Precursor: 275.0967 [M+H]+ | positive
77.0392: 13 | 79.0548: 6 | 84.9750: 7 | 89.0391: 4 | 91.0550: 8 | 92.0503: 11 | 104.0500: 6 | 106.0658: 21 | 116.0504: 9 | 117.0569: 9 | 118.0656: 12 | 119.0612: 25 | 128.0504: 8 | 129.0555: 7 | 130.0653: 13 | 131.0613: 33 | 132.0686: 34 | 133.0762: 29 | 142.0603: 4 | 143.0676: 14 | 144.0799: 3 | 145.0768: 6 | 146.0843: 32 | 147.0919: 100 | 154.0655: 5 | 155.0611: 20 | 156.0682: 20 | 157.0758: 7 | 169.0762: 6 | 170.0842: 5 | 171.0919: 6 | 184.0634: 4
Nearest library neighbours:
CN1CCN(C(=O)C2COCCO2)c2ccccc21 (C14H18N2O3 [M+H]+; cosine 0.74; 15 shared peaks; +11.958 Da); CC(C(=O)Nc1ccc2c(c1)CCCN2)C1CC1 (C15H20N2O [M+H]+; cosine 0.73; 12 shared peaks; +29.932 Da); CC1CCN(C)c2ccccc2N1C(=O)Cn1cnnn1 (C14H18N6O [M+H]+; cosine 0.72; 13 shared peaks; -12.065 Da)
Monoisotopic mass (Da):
274.0888
Formula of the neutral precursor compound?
C13H14N4OS
What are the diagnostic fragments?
77.0392 = phenyl
Which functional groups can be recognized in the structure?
amide, aniline nitrogen, benzene ring
Identify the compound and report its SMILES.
CCN1CCN(C(=O)c2csnn2)c2ccccc21
Instrument:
Bruker timsTOF Pro 2
CE:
60 eV
Collision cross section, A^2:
158.7
